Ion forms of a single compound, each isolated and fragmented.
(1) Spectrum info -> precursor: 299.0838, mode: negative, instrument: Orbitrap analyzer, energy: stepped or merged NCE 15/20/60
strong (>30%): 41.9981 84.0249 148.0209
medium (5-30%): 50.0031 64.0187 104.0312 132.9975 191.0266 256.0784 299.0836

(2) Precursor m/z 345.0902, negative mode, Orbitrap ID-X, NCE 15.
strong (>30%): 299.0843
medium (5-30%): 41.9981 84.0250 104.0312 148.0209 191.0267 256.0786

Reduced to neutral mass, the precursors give 300.0911 from 299.0838 as [M-H]-, 300.0920 from 345.0902 as [M+HCOO]-.
formula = C13H14F2N2O4
fragments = from the [M+HCOO]- precursor, 299.0843 C13H13F2N2O4-, 256.0786 C12H12F2NO3-, 104.0312 C4H4F2N-, 84.0250 C4H3FN-, 41.9981 CNO-
smiles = NC(=O)C(F)(F)C1(O)CN(C(=O)OCc2ccccc2)C1
